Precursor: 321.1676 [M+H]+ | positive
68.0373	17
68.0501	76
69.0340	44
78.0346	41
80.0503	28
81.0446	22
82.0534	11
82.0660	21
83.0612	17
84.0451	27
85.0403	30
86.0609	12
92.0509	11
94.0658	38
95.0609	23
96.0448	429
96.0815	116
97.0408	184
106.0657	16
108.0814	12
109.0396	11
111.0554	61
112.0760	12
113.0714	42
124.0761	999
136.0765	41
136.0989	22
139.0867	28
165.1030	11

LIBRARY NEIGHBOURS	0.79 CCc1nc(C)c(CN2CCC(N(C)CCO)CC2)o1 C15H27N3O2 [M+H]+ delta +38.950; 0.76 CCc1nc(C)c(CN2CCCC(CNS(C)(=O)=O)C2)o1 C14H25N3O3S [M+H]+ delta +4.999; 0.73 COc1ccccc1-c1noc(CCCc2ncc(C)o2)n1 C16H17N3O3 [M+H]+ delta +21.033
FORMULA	C14H20N6O3
GROUPS	amide, alcohol, pyrrolidine, pyrazole
SMILES	CCn1cc(OC2CN(C(=O)CCn3ccnn3)CC2O)cn1
INSTRUMENT	Bruker timsTOF Pro 2
COLLISION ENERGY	60 eV
CCS	166.2
